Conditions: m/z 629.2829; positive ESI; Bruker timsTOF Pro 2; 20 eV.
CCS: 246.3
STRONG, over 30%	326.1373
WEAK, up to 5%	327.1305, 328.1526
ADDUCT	[2M+Na]+
NEUTRAL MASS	303.1471
FORMULA	C17H21NO4
PRECURSOR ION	C34H42N2NaO8+
RDBE	8
